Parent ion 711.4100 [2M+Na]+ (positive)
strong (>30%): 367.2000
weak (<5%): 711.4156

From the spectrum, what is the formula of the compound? C20H28N2O3. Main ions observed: 367.2000 C20H28N2NaO3+. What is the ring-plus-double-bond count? 8. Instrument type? Bruker timsTOF Pro 2. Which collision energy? 20 eV. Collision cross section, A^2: 267.1.
